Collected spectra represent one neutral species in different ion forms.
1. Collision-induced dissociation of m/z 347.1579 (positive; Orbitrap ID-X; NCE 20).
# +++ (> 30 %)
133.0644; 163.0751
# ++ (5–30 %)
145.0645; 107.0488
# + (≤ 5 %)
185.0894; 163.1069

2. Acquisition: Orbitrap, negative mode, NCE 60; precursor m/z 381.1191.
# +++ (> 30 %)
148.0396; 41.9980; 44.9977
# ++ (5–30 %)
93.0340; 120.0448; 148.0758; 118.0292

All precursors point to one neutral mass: 346.1506 from 347.1579 as [M+H]+; 346.1497 from 381.1191 as [M+Cl]-.
Question: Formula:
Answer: C16H21F3N2O3
Question: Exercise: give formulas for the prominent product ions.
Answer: from the [M+Cl]- precursor, 120.0448 C7H6NO-; 118.0292 C7H4NO-; 93.0340 C6H5O-; 41.9980 CNO-
Question: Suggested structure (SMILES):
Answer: CC(C)C(NC(=O)NC1c2ccccc2OCC1CO)C(F)(F)F
